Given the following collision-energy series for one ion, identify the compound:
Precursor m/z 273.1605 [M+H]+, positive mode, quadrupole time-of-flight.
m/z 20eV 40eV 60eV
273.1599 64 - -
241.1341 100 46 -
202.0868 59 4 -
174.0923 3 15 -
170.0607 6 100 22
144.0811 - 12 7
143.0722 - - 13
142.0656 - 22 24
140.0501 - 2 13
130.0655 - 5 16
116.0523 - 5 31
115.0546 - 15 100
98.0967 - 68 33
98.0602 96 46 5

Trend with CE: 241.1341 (C15H17N2O+) dominant early, 115.0546 (C9H7+) dominant late.
{"formula": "C16H20N2O2", "smiles": "c1ccc2c(c1)cc(C(=O)N1CCCC1)n2CCOC"}
